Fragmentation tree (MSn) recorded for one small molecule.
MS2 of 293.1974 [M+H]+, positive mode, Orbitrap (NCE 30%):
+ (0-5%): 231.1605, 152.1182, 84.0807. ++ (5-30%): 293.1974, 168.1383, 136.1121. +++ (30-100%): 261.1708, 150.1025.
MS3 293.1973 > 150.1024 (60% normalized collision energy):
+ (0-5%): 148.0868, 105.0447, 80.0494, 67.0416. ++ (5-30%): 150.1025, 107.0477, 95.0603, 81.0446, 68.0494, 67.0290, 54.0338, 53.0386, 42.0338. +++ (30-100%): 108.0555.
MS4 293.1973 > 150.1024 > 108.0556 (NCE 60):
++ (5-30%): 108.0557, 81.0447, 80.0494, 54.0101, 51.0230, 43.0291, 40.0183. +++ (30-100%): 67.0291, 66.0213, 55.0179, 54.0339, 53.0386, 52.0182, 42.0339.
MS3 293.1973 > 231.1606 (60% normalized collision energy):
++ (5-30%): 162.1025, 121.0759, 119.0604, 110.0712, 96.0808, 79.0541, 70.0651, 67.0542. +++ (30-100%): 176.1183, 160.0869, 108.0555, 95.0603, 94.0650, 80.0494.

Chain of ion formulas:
C15H25N4O2+ -(C7H13NO2)-> C8H12N3+ -(C3H6)-> C5H6N3+
C15H25N4O2+ -(C2H6O2)-> C13H19N4+
Assigned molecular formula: C15H24N4O2
Deduced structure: COC1CCCN(C2CCCN(c3cnn(C)c3)C2=O)C1
